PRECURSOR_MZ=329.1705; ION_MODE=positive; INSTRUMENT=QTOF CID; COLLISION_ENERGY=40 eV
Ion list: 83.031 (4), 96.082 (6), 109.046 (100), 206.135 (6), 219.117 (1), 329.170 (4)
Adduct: [M+H]+
Neutral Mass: 328.1621
Precursor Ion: C16H26FN2O2S+
Fragments: 206.135 C13H17FN+, 109.046 C7H6F+, 96.082 C6H10N+
Diagnostic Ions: 109.046 = fluorobenzyl
Formula: C16H25FN2O2S
Rdbe: 5
Groups: tertiary amine; sulfonamide; benzene ring; piperidine; aryl fluoride
Smiles: CCCS(=O)(=O)NCC1CCN(Cc2ccccc2F)CC1
